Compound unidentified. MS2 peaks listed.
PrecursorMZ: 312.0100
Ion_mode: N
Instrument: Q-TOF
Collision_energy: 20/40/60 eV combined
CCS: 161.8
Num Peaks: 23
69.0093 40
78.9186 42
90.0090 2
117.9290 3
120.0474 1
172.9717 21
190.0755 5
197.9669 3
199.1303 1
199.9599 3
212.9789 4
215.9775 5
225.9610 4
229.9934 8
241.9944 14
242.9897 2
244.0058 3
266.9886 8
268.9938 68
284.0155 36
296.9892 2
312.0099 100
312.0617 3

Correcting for [M-H]-, the parent compound comes out at 312.0100 + 1.0073 = 313.0173 Da.
The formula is C10H12BrN5O2 (-0.5 ppm, RDBE 7).
With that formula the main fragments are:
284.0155 C9H11BrN5O-, loss of carbon monoxide (CO)
241.9944 C8H9BrN3O-, loss of C2H2N2O
229.9934 C7H9BrN3O-, loss of C3H2N2O
225.9610 C7H5BrN3O-, loss of C3H6N2O
215.9775 C6H7BrN3O-, loss of C4H4N2O
197.9669 C6H5BrN3-, loss of C4H6N2O2
172.9717 C5H6BrN2-, loss of C5H5N3O2
78.9186 Br-, loss of C10H11N5O2; bromide
69.0093 C2HN2O-, loss of C8H10BrN3O
Assigned: 4-bromo-3-ethyl-N-methyl-N-[(1,2,4-oxadiazol-3-yl)methyl]-1H-pyrazole-5-carboxamide / C10H12BrN5O2 / CCc1n[nH]c(C(=O)N(C)Cc2ncon2)c1Br
